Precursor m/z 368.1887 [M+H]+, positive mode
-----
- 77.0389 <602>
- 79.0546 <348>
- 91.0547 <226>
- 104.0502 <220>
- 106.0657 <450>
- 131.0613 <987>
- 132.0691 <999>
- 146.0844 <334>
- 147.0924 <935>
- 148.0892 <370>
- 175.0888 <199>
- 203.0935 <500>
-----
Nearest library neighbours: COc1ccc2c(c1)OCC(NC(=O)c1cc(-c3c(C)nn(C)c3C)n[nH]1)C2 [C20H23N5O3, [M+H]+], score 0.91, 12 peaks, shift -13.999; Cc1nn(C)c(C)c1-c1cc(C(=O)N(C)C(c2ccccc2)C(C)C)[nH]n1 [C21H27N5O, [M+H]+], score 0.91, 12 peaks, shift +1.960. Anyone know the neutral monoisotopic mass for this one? 367.1808. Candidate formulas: C14H27ClF5N3 (+0.2 ppm), C20H22FN5O (+1.6 ppm), C19H26FNO5 (+5.2 ppm), C15H31ClN3O3P (+6.2 ppm), C11H25F4N5O4 (-7.7 ppm); 47 CHNOPSFCl formulas within 10 ppm. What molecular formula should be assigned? C20H22FN5O. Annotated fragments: 203.0935 C10H11N4O+; 79.0546 C6H7+; 77.0389 C6H5+. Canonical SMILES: Cc1nn(C)c(C)c1-c1cc(C(=O)NC2CC(c3ccccc3F)C2)[nH]n1. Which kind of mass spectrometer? Bruker timsTOF Pro 2. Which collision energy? 60 eV. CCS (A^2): 206.1.
